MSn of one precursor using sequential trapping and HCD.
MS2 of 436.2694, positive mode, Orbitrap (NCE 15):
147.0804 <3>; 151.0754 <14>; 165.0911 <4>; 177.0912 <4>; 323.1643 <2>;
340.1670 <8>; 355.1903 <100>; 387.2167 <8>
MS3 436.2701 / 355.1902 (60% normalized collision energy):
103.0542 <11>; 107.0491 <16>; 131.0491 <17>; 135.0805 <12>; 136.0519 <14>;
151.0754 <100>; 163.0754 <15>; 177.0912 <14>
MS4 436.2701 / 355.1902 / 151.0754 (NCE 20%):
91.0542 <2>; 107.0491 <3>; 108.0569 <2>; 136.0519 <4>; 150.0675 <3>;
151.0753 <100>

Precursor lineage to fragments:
C24H38NO6+, minus C2H11NO2 gives C22H27O4+, minus C13H16O2 gives C9H11O2+
1. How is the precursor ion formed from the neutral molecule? [M+NH4]+
2. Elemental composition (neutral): C24H34O6
3. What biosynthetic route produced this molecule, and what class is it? Shikimates and Phenylpropanoids > Lignans
4. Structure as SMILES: COc1ccc(CC(COC)C(COC)Cc2ccc(OC)c(OC)c2)cc1OC
5. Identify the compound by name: Phyllanthin
